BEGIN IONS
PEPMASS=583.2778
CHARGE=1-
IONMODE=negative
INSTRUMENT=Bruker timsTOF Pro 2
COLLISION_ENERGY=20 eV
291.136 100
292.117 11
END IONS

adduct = [2M-H]-
neutral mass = 292.1423
formula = C15H20N2O4
